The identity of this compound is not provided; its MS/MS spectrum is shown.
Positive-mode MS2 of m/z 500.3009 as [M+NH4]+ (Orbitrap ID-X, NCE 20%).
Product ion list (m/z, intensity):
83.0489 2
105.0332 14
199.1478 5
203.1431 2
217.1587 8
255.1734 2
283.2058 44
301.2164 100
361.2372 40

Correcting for [M+NH4]+, the parent compound comes out at 500.3009 - 18.0338 = 482.2671 Da.
Exam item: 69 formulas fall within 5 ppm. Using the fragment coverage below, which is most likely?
C29H38O6 +0.5 ppm, 99%
C22H38N6O4S -0.9 ppm, 100%
C27H40F2O3S +0.9 ppm, 99%
C19H36F2N6O6 +1.3 ppm, 88%
C23H39N4O5P +2.6 ppm, 100%
Candidate C29H38O6 preferred (+0.5 ppm, RDBE 11); candidates such as C22H38N6O4S achieve the same coverage only with more heteroatom kinds.
Subformula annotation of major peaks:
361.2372 C22H33O4+, loss of C7H9NO2
301.2164 C20H29O2+, loss of C9H13NO4
283.2058 C20H27O+, loss of C9H15NO5
217.1587 C15H21O+, loss of C14H21NO5
199.1478 C15H19+, loss of C14H23NO6
105.0332 C7H5O+, loss of C22H37NO5; benzoyl
Structural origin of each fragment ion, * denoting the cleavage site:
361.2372 *C1C(OC(C)=O)C2CC(O)C3(C)CCC2(C3)C2(C)CC(=O)CC(C)(C)C12
301.2164 *C1C(*)C2CC(O)C3(C)CCC2(C3)C2(C)CC(=O)CC(C)(C)C12
105.0332 *C(=O)c1ccccc1
Chemotaxonomic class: Prenol lipids / Diterpenoids
Annotation: CC(=O)OC1C(OC(=O)c2ccccc2)C2C(C)(C)CC(=O)CC2(C)C23CCC(C)(C2)C(O)CC13, C29H38O6
